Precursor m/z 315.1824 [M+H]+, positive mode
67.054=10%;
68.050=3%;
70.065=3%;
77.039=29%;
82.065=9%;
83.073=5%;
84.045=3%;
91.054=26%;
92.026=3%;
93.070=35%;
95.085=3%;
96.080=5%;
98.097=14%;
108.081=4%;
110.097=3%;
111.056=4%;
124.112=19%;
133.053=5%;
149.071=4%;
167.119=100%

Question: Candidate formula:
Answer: C17H22N4O2
Question: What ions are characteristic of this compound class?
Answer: 77.039 = phenyl
Question: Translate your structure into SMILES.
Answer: COc1ccc(-c2nnc(NC3CC4CCC(C3)N4C)o2)cc1
Question: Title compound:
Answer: N-[5-(4-methoxyphenyl)-1,3,4-oxadiazol-2-yl]-8-methyl-8-azabicyclo[3.2.1]octan-3-amine
Question: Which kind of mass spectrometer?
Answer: Bruker timsTOF Pro 2
Question: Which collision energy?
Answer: 60 eV
Question: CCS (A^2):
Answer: 184.1
